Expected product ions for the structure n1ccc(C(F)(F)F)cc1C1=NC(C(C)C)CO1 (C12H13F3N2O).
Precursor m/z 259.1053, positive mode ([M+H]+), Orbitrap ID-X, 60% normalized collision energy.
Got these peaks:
41.0384:34[C3H5+] 43.0541:3[C3H7+] 45.0333:43[C2H5O+] 57.0696:2[C4H9+] 69.0695:38[C5H9+] 146.0209:13[C6H3F3N+] 164.0315:89 173.0320:100[C7H4F3N2+] 192.0264:4
